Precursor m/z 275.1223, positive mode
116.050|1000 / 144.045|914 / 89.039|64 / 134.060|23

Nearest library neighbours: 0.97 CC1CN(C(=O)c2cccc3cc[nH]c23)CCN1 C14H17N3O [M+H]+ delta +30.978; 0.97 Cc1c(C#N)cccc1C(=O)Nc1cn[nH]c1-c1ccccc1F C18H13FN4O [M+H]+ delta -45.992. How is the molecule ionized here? [M+H]+. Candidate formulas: C12H19FN2O2S (-0.4 ppm), C15H18N2OS (+3.8 ppm), C11H18N2O6 (-5.3 ppm); 26 CHNOPSFCl formulas within 10 ppm. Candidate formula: C15H18N2OS. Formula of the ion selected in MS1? C15H19N2OS+. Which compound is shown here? 7-(2,3-dimethylthiomorpholine-4-carbonyl)-1H-indole. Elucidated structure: CC1SCCN(C(=O)c2cccc3cc[nH]c23)C1C. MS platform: Bruker timsTOF Pro 2. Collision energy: 40 eV. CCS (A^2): 162.5.
